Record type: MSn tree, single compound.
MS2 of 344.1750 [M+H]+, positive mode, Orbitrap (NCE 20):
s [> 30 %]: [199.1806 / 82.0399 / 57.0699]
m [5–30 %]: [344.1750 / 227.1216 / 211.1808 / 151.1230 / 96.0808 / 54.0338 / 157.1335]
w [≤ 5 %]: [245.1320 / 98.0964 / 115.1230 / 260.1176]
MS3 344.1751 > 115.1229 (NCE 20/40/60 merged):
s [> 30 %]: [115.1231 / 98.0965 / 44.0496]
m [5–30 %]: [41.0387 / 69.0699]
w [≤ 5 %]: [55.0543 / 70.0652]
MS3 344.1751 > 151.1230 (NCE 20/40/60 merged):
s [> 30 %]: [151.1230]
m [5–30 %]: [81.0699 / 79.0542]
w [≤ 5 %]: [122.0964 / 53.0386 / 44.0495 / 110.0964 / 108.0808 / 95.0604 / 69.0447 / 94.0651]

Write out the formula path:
C14H26N5O3S+ -(C8H11N3O3S)-> C6H15N2+
C14H26N5O3S+ -(C5H11N3O3S)-> C9H15N2+
Formula: C14H25N5O3S
Smiles: C(=O)(NCC1CCCN(S(=O)(=O)c2cnnn2C)C1)C(C)(C)C
